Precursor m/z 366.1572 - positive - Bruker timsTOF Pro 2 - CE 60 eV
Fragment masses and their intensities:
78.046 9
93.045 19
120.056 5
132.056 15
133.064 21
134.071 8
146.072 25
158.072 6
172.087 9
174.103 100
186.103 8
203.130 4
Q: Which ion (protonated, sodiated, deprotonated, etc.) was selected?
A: [M+H]+
Q: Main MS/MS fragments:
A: 174.103 C10H12N3+, 146.072 C8H8N3+, 132.056 C7H6N3+
Q: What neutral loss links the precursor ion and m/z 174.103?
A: C9H8N2O3
Q: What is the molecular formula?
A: C19H19N5O3
Q: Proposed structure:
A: O=C(Cc1ccc([N+](=O)[O-])cc1)N1CCCC(c2nnc3ccccn23)C1
